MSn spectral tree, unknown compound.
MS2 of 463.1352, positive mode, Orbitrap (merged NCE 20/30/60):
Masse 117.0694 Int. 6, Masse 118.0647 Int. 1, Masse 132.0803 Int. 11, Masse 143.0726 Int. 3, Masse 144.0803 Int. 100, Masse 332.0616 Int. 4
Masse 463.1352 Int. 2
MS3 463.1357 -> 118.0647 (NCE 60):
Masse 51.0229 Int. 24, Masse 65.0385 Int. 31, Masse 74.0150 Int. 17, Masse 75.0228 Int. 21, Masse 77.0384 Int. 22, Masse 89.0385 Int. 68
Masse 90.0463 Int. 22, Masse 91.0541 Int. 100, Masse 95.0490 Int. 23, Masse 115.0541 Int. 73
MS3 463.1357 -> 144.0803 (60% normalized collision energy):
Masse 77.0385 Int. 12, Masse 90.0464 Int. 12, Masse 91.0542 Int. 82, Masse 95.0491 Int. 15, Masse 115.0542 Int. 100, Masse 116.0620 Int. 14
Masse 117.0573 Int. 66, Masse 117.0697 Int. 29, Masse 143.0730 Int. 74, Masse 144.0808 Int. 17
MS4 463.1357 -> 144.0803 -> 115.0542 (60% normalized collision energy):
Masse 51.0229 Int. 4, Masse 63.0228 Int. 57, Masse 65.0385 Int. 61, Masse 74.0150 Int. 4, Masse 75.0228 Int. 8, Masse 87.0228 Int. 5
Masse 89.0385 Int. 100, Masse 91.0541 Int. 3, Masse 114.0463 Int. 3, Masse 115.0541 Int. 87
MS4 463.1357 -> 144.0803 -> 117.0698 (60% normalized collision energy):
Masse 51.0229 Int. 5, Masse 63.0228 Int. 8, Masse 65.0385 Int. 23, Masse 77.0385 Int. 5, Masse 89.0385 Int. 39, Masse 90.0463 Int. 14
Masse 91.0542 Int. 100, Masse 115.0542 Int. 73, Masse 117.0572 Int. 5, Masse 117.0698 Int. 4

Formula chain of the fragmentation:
C22H27N2O5S2+ -(C14H19NO5S2)-> C8H8N+
C22H27N2O5S2+ -(C12H17NO5S2)-> C10H10N+ -(CH3N)-> C9H7+
C22H27N2O5S2+ -(C12H17NO5S2)-> C10H10N+ -(CHN)-> C9H9+
Q: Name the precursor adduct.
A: [M+H]+
Q: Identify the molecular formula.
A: C22H26N2O5S2
Q: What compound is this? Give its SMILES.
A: COc1ccc(S(=O)(=O)C2CS(=O)(=O)CC2NCCc2c[nH]c3ccccc23)cc1C
